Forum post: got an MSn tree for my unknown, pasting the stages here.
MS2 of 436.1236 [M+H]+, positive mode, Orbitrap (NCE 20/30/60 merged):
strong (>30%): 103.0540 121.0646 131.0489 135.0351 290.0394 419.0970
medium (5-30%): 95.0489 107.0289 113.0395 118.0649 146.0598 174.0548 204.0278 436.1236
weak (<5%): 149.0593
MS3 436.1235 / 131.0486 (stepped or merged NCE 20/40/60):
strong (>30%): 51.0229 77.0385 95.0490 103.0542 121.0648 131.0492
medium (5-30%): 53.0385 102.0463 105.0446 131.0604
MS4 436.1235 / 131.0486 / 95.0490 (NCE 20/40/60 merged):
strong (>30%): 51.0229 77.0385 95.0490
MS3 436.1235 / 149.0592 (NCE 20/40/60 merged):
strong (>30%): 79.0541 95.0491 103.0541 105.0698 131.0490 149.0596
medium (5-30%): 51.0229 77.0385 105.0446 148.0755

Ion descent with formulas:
C22H19FN5O2S+, minus C13H12FN5OS gives C9H7O+, minus C3 gives C6H7O+
FORMULA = C22H18FN5O2S
SMILES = NC(=O)c1cccc(CCNC(=O)c2nc(-c3cccs3)n(-c3cccc(F)c3)n2)c1
